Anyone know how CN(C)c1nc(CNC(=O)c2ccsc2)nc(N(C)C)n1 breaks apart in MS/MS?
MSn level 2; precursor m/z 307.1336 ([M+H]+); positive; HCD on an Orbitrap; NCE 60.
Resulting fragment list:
low (<5%): [125.015 / 107.049]
mid (5-30%): [98.071 / 140.026 / 168.021]
high (>30%): [110.989 / 110.071]
